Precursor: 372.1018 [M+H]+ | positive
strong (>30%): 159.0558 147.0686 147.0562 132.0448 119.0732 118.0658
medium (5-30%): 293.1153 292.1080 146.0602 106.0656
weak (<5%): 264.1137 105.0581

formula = C18H17N3O4S
fragments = 159.0558 C9H7N2O+, 147.0686 C9H9NO+, 147.0562 C8H7N2O+, 132.0448 C8H6NO+, 119.0732 C8H9N+
rdbe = 12
groups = amide, sulfone, benzene ring
smiles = CS(=O)(=O)Cc1ccc(NC(=O)Cn2ncc(=O)c3ccccc32)cc1
instrument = Bruker timsTOF Pro 2
collision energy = 40 eV
ccs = 170.3
